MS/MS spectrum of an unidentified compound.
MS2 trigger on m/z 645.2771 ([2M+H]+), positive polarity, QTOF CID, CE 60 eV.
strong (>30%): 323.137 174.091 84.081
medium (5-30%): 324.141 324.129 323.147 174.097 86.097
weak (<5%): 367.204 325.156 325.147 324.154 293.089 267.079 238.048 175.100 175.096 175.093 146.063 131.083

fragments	174.091 C11H12NO+; 86.097 C5H12N+; 84.081 C5H10N+
formula	C16H22N2O3S
smiles	O=C(Nc1cccc(S(=O)(=O)N2CCCCC2)c1)C1CCC1
name	N-[3-(piperidine-1-sulfonyl)phenyl]cyclobutanecarboxamide
